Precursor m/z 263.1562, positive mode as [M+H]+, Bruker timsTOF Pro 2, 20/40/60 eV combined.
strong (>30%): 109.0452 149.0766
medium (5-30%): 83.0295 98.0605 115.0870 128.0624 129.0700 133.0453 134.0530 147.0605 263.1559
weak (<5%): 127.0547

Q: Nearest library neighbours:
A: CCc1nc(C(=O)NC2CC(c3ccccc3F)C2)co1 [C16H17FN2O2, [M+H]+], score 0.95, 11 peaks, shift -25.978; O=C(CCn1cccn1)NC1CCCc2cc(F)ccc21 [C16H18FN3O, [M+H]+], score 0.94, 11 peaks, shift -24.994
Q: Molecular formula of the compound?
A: C15H19FN2O
Q: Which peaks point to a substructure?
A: 109.0452 = fluorobenzyl
Q: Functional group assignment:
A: amide; tertiary amine; benzene ring; pyrrolidine; aryl fluoride
Q: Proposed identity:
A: 1-{[2-(4-fluorophenyl)cyclopropyl]methyl}pyrrolidine-3-carboxamide
Q: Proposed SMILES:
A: NC(=O)C1CCN(CC2CC2c2ccc(F)cc2)C1
